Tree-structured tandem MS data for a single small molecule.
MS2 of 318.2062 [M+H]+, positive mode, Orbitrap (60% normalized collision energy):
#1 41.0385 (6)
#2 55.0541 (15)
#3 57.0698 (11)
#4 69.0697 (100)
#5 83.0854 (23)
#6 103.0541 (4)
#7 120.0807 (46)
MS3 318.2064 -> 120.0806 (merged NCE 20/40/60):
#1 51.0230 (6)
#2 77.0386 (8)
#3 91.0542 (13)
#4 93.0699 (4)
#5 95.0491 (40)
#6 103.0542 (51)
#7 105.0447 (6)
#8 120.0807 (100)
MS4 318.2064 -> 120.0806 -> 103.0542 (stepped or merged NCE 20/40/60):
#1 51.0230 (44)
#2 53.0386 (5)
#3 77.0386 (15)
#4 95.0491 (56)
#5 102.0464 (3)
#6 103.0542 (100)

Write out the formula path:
C19H28NO3+ -(C11H18O3)-> C8H10N+ -(H3N)-> C8H7+
{"formula": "C19H27NO3", "class": "Organic acids and derivatives > Carboxylic acids and derivatives > Amino acids, peptides, and analogues", "smiles": "CC(C)C1CCC(C(=O)NC(Cc2ccccc2)C(=O)O)CC1", "name": "nateglinide"}
